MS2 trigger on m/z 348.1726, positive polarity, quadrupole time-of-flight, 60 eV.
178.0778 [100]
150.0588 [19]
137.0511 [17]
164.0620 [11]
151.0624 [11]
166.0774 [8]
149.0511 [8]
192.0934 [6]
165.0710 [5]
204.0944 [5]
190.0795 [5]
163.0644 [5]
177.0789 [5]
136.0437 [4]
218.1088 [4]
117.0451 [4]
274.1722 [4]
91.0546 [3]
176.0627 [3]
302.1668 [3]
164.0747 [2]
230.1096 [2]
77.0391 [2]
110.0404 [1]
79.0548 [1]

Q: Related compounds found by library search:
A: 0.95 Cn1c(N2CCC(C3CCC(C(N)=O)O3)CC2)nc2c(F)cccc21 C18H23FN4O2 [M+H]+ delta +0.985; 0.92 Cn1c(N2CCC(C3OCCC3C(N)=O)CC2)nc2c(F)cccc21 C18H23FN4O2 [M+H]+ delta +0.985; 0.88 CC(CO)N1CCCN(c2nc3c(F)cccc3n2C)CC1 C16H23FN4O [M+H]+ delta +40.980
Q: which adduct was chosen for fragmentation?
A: [M+H]+
Q: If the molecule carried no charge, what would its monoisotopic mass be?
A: 347.1645
Q: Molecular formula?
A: C18H22FN3O3
Q: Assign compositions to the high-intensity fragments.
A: 192.0934 C10H11FN3+; 178.0778 C9H9FN3+; 166.0774 C8H9FN3+; 164.0620 C8H7FN3+; 151.0624 C8H9NO2+; 150.0588 C8H7FN2+; 149.0511 C8H6FN2+; 137.0511 C7H6FN2+
Q: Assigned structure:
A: Cn1c(N2CCC(C3CCC(C(=O)O)O3)CC2)nc2c(F)cccc21
Q: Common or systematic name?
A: (2R,5S)-5-[1-(4-fluoro-1-methyl-1H-1,3-benzodiazol-2-yl)piperidin-4-yl]oxolane-2-carboxylic acid
